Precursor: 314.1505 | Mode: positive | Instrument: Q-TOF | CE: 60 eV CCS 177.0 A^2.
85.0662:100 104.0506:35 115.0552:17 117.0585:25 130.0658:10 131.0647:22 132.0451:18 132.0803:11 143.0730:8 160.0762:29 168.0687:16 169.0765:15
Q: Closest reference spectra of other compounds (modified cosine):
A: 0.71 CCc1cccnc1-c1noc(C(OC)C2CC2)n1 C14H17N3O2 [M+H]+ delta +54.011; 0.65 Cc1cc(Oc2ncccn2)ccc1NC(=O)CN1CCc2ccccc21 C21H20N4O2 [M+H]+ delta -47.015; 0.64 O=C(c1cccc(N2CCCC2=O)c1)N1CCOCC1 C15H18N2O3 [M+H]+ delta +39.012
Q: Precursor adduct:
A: [M+H]+
Q: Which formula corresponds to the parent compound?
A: C17H19N3O3
Q: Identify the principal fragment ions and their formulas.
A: 169.0765 C11H9N2+, 168.0687 C11H8N2+, 160.0762 C10H10NO+, 132.0451 C8H6NO+, 117.0585 C8H7N+, 115.0552 C9H7+, 104.0506 C7H6N+, 85.0662 C5H9O+
Q: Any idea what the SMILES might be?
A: COC1(c2nc(-c3cccc(N4CCCC4=O)c3)no2)CCC1
Q: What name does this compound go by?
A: 1-{3-[5-(1-methoxycyclobutyl)-1,2,4-oxadiazol-3-yl]phenyl}pyrrolidin-2-one
